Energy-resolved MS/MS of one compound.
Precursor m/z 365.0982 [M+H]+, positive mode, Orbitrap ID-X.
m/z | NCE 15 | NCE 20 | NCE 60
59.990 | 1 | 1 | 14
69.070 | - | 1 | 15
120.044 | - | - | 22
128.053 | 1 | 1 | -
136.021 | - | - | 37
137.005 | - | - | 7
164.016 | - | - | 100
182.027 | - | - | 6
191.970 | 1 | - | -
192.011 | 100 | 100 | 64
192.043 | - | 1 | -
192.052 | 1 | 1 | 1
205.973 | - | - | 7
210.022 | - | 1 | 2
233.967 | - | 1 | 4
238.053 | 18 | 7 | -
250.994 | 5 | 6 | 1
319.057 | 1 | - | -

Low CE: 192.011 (C9H6NO2S+) most intense. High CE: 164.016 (C8H6NOS+) most intense.
{"fragments": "238.053 C11H12NO3S+; 192.011 C9H6NO2S+; 164.016 C8H6NOS+; 136.021 C7H6NS+; 69.070 C5H9+; 59.990 CH2NS+", "formula": "C17H20N2O3S2", "smiles": "CCOC(=O)c1c(-c2ccco2)csc1NC(=S)NC1CCCC1"}
